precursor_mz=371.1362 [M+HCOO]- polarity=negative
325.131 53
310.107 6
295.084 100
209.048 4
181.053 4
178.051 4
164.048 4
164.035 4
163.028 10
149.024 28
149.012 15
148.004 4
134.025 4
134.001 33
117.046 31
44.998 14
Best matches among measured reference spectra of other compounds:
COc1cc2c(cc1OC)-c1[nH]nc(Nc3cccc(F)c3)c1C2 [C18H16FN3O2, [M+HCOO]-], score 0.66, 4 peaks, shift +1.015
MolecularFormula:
C17H18N4O3
Neutral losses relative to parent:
CH2O2 (formic acid from the adduct) to 325.131
What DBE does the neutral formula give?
11
What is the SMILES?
COc1cc(-c2nnn(-c3ccccc3)c2N)cc(OC)c1OC
MS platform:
Orbitrap ID-X, MSn scans merged into one pseudo-MS2
Which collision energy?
merged NCE 15/20/40/60
